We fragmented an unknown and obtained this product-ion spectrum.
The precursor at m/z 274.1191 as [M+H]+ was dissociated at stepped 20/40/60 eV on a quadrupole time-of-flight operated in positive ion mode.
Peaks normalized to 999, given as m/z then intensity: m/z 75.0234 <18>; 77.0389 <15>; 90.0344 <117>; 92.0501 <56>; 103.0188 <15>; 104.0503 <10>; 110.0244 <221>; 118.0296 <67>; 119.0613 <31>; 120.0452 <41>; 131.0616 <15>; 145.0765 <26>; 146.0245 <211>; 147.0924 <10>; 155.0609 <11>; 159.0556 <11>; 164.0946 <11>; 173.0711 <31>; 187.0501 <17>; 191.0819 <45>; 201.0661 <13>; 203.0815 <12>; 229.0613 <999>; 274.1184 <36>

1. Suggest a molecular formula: C14H15N3O3
2. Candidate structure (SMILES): N(C(=O)c1cc(C)on1)c1cccc(C(=O)NCC)c1
